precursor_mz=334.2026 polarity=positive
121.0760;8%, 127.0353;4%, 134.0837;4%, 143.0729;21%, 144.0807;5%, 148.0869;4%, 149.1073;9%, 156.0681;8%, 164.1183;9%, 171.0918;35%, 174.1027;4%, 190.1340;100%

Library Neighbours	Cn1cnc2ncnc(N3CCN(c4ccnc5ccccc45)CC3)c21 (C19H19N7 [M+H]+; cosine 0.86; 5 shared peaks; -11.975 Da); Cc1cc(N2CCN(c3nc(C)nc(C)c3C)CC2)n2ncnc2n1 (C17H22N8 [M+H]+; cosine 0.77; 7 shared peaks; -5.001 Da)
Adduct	[M+H]+
Candidate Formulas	C20H23N5 (-0.1 ppm), C12H24F5N5 (+0.4 ppm), C16H28FNO5 (+0.5 ppm), C17H32FNS2 (-2.1 ppm), C19H27NO4 (+3.9 ppm); 9 CHNOPSFCl formulas within 5 ppm
Formula	C20H23N5
Precursor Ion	C20H24N5+
Fragments	190.1340 C11H16N3+; 171.0918 C11H11N2+; 149.1073 C9H13N2+
Smiles	Cc1nc(C)c(C)c(N2CCN(c3ccnc4ccccc34)CC2)n1
Instrument	Orbitrap ID-X
Collision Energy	60% (normalized)
